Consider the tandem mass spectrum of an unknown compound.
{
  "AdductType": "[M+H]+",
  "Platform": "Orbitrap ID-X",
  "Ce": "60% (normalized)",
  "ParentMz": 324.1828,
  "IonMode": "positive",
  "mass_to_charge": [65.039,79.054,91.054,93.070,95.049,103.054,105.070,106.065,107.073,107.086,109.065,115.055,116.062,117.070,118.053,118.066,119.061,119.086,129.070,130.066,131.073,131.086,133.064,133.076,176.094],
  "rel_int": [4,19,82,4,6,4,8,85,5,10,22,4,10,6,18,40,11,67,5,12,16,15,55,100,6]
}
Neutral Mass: 323.1746
Precursor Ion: C18H22N5O+
Fragments: 119.086 C9H11+, 118.066 C8H8N+, 91.054 C7H7+
Diagnostic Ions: 91.054 = benzyl/tropylium
Formula: C18H21N5O
Groups: alcohol; aniline nitrogen; benzene ring
Smiles: Cc1ccc(-n2nnnc2NCC(O)c2cc(C)cc(C)c2)cc1
